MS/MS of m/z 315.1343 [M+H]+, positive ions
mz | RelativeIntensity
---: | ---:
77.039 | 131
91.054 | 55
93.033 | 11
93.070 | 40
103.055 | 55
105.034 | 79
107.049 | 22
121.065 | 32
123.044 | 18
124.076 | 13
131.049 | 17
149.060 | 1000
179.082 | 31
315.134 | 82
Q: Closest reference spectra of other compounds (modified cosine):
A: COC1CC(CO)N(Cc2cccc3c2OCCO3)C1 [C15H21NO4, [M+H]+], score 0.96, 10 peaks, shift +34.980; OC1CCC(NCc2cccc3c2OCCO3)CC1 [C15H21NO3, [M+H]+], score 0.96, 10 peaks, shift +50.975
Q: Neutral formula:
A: C17H18N2O4
Q: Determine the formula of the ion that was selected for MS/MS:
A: C17H19N2O4+
Q: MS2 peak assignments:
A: 149.060 C9H9O2+; 105.034 C7H5O+; 77.039 C6H5+
Q: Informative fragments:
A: 91.054 = benzyl/tropylium; 77.039 = phenyl
Q: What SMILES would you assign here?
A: COc1ccc(NC(=O)NCc2cccc3c2OCCO3)cc1
Q: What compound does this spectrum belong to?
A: 1-[(2,3-dihydro-1,4-benzodioxin-5-yl)methyl]-3-(4-methoxyphenyl)urea
Q: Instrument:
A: Bruker timsTOF Pro 2
Q: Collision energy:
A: 20/40/60 eV combined
Q: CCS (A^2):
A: 174.6
